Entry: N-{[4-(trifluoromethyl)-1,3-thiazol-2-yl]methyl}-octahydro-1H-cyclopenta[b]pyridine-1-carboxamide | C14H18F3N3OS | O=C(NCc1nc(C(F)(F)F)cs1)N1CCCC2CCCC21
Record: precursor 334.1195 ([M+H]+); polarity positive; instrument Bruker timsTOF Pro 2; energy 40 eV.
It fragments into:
DOMINANT (over 30%)	109.1020 152.1079
INTERMEDIATE (5 to 30%)	67.0554 81.0709 110.0994 124.1129 134.0973 165.9944
Ion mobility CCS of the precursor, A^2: 173.8
